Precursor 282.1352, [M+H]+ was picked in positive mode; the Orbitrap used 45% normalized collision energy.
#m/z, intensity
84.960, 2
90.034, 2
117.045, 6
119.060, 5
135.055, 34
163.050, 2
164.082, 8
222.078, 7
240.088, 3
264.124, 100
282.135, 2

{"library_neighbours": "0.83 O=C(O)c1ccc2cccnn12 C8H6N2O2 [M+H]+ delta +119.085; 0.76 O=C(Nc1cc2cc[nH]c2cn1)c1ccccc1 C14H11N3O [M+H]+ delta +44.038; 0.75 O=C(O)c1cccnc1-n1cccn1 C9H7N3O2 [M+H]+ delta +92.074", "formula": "C15H15N5O", "fragments": "264.124 C15H14N5+, 222.078 C12H8N5+, 164.082 C8H10N3O+, 135.055 C7H7N2O+, 117.045 C7H5N2+", "groups": "amide, nitrile, pyridine, pyrazole", "smiles": "Cc1nc(C(=O)Nc2cc3n(n2)CCCC3)ccc1C#N"}
